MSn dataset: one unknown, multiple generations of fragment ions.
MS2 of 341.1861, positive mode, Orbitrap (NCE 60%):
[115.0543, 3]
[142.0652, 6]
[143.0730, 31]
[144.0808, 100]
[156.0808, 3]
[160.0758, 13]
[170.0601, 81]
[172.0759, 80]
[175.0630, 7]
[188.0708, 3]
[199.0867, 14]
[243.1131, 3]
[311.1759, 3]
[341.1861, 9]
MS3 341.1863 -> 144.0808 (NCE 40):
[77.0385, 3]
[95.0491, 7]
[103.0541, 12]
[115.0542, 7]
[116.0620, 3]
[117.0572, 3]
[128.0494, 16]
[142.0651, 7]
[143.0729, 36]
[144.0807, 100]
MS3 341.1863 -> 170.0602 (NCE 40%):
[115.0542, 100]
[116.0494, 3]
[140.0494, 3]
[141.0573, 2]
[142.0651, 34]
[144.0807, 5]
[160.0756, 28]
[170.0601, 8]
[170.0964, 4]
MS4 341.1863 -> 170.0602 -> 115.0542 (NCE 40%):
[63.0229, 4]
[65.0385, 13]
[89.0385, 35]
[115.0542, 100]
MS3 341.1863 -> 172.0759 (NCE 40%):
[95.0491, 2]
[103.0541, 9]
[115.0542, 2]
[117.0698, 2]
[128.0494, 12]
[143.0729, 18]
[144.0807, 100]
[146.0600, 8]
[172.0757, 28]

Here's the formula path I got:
C20H25N2O3+ -(C10H15NO3)-> C10H10N+
C20H25N2O3+ -(C9H17NO2)-> C11H8NO+ -(C2HNO)-> C9H7+
C20H25N2O3+ -(C9H15NO2)-> C11H10NO+
Which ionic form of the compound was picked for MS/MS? [M+H]+. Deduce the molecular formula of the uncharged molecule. C20H24N2O3. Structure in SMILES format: Cc1ccc2cc(C(=O)N3CC(C)OC4(CCOCC4)C3)ccc2n1.
